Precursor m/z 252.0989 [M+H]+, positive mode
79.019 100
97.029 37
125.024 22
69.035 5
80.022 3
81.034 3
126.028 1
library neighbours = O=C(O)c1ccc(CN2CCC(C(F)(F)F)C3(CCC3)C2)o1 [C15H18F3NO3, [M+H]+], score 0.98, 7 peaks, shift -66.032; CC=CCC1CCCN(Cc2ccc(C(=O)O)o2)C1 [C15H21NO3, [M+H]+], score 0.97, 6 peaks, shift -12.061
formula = C11H13N3O4
fragments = 125.024 C6H5O3+, 97.029 C5H5O2+, 81.034 C5H5O+, 79.019 C5H3O+, 69.035 C4H5O+
smiles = CCOC(=O)c1ccc(CNc2nnc(C)o2)o1
instrument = Bruker timsTOF Pro 2
collision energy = 60 eV
ccs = 154.3
